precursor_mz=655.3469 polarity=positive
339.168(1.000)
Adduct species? [2M+Na]+
Mass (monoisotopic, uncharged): 316.1787
Molecular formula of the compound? C18H24N2O3
Annotate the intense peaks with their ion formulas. 339.168 C18H24N2NaO3+
Which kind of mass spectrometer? Bruker timsTOF Pro 2
Which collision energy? 60 eV
CCS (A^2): 240.6
